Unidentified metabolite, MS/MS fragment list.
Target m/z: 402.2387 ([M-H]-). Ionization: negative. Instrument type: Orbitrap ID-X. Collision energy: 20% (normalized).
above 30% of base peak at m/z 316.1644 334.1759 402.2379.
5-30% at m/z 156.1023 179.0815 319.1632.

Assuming [M-H]-, subtracting the adduct gives 402.2387 + 1.0073 = 403.2460 Da for the neutral.
We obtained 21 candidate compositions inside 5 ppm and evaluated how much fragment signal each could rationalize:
C16H34N7O3P -0.2 ppm, 100%
C17H33F4N3O3 +0.4 ppm, 87%
C17H34ClN7O2 -0.7 ppm, 100%
C22H33N3O4 -2.8 ppm, 100%
C15H33N9O2S -4.5 ppm, 94%
Parsimony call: C22H33N3O4 (-2.8 ppm, RDBE 8) beats C16H34N7O3P, which covers the fragments equally but needs more heteroatom kinds.
Main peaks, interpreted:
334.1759 C17H24N3O4-, loss of C5H8
319.1632 C17H23N2O4-, loss of C5H9N
316.1644 C17H22N3O3-, loss of C5H10O
179.0815 C9H11N2O2-, loss of C13H21NO2
156.1023 C8H14NO2-, loss of C14H18N2O2
Cleavage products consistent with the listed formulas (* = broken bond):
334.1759 *OC(=O)C(NCc1ccc(CCC(=O)NO)nc1)C1CCCCC1
316.1644 *C(=O)C(NCc1ccc(CCC(=O)NO)nc1)C1CCCCC1
179.0815 *Cc1ccc(CCC(=O)NO)nc1
Which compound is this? HDAC-IN-3, C22H33N3O4, SMILES c1nc(CCC(=O)NO)ccc1CNC(C(=O)OC1CCCC1)C1CCCCC1.
